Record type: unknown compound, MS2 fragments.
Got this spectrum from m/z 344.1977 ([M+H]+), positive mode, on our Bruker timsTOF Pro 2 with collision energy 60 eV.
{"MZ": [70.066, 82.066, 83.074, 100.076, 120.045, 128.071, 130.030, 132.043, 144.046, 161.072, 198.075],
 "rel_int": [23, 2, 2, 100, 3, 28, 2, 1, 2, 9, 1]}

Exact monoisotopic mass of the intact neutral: 343.1896. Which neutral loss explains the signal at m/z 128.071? C13H16N2O. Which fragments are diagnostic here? 70.066 = pyrrolinium (proline/pyrrolidine immonium). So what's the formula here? C19H25N3O3. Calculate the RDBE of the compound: 9. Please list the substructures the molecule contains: ester, tertiary amine, benzene ring, pyrrolidine, pyrimidine. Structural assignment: O=c1c2ccccc2nc(CN2CCCC2C(=O)OC(C)(C)C)n1C. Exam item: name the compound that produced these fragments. tert-butyl (2S)-1-[(3-methyl-4-oxo-3,4-dihydroquinazolin-2-yl)methyl]pyrrolidine-2-carboxylate.
